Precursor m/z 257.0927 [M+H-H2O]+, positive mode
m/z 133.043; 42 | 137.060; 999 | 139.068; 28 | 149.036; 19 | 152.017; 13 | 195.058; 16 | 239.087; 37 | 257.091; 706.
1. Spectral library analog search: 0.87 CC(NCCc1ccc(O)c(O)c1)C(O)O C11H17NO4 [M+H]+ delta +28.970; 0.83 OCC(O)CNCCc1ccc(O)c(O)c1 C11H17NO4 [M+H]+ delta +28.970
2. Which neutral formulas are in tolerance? C14H14N2O4 (+2.3 ppm), C10H21F2O2PS (-2.9 ppm), C12H19O5P (-3.7 ppm), C11H18N2O4S (-10.0 ppm); 34 CHNOPSFCl formulas within 10 ppm
3. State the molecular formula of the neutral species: C14H14N2O4
4. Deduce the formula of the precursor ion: C14H13N2O3+
5. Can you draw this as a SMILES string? COc1cccc(OCC(=O)Nc2cccnc2O)c1
6. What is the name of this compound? N-(2-hydroxypyridin-3-yl)-2-(3-methoxyphenoxy)acetamide
7. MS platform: Bruker timsTOF Pro 2
8. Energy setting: 20 eV
9. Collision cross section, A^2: 154.5
